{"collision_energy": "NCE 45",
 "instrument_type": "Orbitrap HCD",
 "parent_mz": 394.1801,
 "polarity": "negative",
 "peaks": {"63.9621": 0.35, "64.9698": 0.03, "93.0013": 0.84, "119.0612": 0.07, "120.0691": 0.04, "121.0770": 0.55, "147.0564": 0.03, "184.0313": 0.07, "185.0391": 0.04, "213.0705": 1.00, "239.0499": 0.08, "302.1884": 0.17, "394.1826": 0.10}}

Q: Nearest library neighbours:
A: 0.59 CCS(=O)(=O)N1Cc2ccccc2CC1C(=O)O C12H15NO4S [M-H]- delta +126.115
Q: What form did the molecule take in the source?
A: [M-H]-
Q: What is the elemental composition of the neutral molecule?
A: C19H29N3O4S
Q: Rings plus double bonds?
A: 7
Q: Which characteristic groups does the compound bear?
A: methoxy; aniline nitrogen; sulfonamide; urea; benzene ring
Q: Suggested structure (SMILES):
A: COC1C(C)C(NC(=O)Nc2ccc(NS(=O)(=O)CC)c(C)c2)C12CCC2
